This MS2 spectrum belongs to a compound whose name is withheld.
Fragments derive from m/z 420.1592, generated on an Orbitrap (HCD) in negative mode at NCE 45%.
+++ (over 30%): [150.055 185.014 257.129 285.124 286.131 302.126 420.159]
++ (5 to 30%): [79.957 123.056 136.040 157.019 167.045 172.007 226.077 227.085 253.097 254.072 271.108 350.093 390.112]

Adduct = [M-H]-
Neutral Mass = 421.1671
Precursor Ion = C20H26N3O5S-
Fragments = 350.093 C16H18N2O5S-; 286.131 C16H18N2O3-; 285.124 C16H17N2O3-; 257.129 C15H17N2O2-; 253.097 C15H13N2O2-; 227.085 C10H15N2O2S-; 185.014 C7H7NO3S-; 150.055 C8H8NO2-
Formula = C20H27N3O5S
Rdbe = 9
Groups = amide, methoxy, sulfonamide, benzene ring, pyrrolidine
Smiles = COc1ccc(OC)c(CNC(=O)c2[nH]c(C)c(S(=O)(=O)N3CCCC3)c2C)c1
Name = N-[(2,5-DIMETHOXYPHENYL)METHYL]-3,5-DIMETHYL-4-(PYRROLIDINE-1-SULFONYL)-1H-PYRROLE-2-CARBOXAMIDE
